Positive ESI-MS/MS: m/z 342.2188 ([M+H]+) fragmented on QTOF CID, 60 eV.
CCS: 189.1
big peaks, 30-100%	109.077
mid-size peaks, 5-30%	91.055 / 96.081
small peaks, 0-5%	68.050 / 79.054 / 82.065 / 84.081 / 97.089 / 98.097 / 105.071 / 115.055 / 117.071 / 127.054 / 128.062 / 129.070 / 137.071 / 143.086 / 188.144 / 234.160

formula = C20H27N3O2
diagnostic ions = 91.055 = benzyl/tropylium
smiles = Cc1n[nH]c(C)c1CC(=O)N1CCCC(CO)(Cc2ccccc2)C1
